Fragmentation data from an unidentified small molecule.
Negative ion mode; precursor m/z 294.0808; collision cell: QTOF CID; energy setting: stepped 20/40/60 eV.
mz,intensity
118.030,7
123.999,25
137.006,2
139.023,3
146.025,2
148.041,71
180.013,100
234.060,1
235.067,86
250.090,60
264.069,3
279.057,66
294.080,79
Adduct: [M-H]-
Neutral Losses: CH3 (a methyl radical) to 279.057; CO2 (carbon dioxide) to 250.090
Formula: C14H17NO4S
Name: 1-(4-methanesulfinylbenzoyl)-3-methylpyrrolidine-3-carboxylic acid
Smiles: CS(=O)c1ccc(C(=O)N2CCC(C)(C(=O)O)C2)cc1
